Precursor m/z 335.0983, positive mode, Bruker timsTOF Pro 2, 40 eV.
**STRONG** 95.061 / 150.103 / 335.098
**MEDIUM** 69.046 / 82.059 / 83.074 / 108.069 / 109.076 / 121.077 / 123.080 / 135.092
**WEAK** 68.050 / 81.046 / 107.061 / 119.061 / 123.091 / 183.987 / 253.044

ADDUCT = [M+H]+
FORMULA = C15H15FN4O2S
SMILES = N#Cc1c(F)cccc1S(=O)(=O)N1CCCC(c2ncc[nH]2)C1
